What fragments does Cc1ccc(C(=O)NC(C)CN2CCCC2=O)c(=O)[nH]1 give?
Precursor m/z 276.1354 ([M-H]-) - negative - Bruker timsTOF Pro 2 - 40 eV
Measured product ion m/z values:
above 30% of base peak	108.0463 84.0459
5-30%	191.0830 276.1380 133.0403 177.0669 161.0719
below 5%	66.0357
